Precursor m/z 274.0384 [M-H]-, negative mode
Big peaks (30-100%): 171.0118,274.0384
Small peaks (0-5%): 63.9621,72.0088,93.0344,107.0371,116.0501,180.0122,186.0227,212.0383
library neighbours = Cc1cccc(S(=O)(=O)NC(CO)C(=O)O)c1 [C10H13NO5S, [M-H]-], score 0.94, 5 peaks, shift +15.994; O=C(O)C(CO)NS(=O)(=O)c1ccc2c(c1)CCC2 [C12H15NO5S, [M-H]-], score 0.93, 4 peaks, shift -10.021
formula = C10H13NO6S
rdbe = 5
smiles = COc1ccccc1S(=O)(=O)NC(CO)C(=O)O
name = (2R)-3-hydroxy-2-(2-methoxybenzenesulfonamido)propanoic acid
instrument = Orbitrap ID-X
collision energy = NCE 20/30/60 merged
